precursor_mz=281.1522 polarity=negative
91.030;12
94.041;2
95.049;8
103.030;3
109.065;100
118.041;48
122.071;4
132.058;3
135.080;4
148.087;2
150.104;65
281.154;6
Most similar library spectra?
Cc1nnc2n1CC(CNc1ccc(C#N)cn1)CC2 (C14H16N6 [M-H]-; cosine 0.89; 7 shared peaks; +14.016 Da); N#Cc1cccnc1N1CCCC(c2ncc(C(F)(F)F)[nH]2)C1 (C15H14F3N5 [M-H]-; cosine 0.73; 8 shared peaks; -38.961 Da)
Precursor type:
[M-H]-
Neutral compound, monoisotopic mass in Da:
282.1593
Provide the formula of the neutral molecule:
C15H18N6
RDBE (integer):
10
Inferred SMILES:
CCc1nnc2n1CC(CNc1ccc(C#N)cn1)CC2
Instrument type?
Bruker timsTOF Pro 2
Energy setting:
40 eV
Collision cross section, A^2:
173.3
